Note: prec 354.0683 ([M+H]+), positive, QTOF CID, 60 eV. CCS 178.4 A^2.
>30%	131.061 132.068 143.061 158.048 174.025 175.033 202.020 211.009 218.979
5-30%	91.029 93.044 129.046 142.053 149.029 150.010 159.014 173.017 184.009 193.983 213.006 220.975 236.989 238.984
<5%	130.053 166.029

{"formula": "C15H16ClN3O3S", "smiles": "O=C(Nc1cccnc1-c1ccc(Cl)s1)NC1(CO)CCOC1"}
